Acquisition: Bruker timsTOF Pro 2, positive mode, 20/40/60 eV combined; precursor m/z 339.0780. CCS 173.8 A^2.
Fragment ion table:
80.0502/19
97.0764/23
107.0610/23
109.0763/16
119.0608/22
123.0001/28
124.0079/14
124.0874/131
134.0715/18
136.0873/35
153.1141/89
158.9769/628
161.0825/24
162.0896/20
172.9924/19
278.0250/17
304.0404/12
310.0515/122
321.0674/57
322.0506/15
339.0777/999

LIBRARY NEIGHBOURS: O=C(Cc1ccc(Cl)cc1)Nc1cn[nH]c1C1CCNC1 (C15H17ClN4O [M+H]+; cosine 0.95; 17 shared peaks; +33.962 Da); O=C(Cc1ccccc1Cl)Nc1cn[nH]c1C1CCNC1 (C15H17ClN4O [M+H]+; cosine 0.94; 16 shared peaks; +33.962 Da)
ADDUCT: [M+H]+
CANDIDATE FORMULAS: C15H16Cl2N4O (+1.8 ppm), C14H10N8OS (+2.6 ppm), C11H14N8OS2 (-7.3 ppm), C10H12F2N4O7 (+9.8 ppm); 109 CHNOPSFCl formulas within 10 ppm
FORMULA: C15H16Cl2N4O
FRAGMENTS: 321.0674 C15H15Cl2N4+, 310.0515 C14H14Cl2N3O+, 158.9769 C7H5Cl2+, 153.1141 C7H13N4+, 136.0873 C7H10N3+, 124.0874 C6H10N3+
NEUTRAL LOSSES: H2O (water) to 321.0674
RDBE: 9
SMILES: O=C(Cc1c(Cl)cccc1Cl)Nc1cn[nH]c1C1CCNC1
NAME: 2-(2,6-dichlorophenyl)-N-[5-(pyrrolidin-3-yl)-1H-pyrazol-4-yl]acetamide
